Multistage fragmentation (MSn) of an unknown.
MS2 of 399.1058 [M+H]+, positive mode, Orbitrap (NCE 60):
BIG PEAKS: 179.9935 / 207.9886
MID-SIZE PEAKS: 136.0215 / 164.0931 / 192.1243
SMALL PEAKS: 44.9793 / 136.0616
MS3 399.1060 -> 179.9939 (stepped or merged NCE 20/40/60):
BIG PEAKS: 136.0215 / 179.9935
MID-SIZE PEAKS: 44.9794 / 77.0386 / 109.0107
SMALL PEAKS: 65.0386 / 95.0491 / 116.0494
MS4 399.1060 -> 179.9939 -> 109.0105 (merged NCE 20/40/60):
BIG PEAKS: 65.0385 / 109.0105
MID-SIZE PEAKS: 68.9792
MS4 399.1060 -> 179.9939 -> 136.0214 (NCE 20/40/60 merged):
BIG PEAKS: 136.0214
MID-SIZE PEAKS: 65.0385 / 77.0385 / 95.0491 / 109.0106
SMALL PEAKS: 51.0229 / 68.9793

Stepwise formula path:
C18H19N6OS2+ -(C10H13N5O)-> C8H6NS2+ -(CS)-> C7H6NS+
Formula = C18H18N6OS2
Smiles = CCN(CC)c1ncc(C#N)c(NC(=O)CSc2nc3ccccc3s2)n1
Name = 2-(1,3-benzothiazol-2-ylsulfanyl)-N-[5-cyano-2-(diethylamino)-4-pyrimidinyl]acetamide
